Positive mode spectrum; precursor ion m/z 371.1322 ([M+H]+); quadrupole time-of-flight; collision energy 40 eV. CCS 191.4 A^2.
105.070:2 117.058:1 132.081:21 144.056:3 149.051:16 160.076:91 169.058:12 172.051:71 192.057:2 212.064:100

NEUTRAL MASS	370.1241
CANDIDATE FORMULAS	C19H16F2N4O2 (+2.1 ppm), C13H18N6O7 (+3.3 ppm), C22H23FS2 (+6.5 ppm), C14H24F6S2 (+6.9 ppm), C11H24Cl2N8S (+7.4 ppm); 119 CHNOPSFCl formulas within 10 ppm
FORMULA	C19H16F2N4O2
SMILES	CC(NC(=O)c1c(C(F)F)nc2ccccn12)c1ccc2c(c1)CC(=O)N2
NAME	2-(difluoromethyl)-N-[1-(2-oxo-2,3-dihydro-1H-indol-5-yl)ethyl]imidazo[1,2-a]pyridine-3-carboxamide
